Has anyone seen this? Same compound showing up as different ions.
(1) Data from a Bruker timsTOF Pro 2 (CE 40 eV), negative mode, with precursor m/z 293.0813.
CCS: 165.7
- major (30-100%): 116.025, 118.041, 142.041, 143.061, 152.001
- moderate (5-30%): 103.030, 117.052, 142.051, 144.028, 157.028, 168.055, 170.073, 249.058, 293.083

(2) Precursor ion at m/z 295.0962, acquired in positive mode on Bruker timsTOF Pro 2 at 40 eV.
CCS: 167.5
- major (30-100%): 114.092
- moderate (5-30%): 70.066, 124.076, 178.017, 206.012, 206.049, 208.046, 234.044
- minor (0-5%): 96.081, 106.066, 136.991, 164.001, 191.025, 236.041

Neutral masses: 294.0886 from 293.0813 as [M-H]-, 294.0889 from 295.0962 as [M+H]+.
Q: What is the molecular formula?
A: C13H15ClN4O2
Q: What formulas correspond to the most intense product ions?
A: from the [M-H]- precursor, 152.001 C6H3ClN3-; 143.061 C9H7N2-; 142.041 C8H4N3-; 118.041 C6H4N3-; 116.025 C6H2N3-
Q: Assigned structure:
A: c1(Cl)cc(C#N)cnc1NC1CCCN(CCO)C1=O
